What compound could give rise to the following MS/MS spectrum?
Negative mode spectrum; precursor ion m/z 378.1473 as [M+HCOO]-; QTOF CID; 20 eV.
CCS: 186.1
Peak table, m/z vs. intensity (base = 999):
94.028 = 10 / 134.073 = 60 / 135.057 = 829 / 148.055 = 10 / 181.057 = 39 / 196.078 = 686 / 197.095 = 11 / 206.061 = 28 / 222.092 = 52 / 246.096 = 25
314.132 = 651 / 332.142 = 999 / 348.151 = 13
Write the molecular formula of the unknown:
C17H20FN3O3
Detected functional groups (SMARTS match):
amide; alcohol; methoxy; benzene ring; pyrazole; aryl fluoride
Proposed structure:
COc1ccc(CCC(=O)NC2CC(O)C2n2cccn2)cc1F
Which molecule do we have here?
3-(3-fluoro-4-methoxyphenyl)-N-[(1S,2R,3R)-3-hydroxy-2-(1H-pyrazol-1-yl)cyclobutyl]propanamide
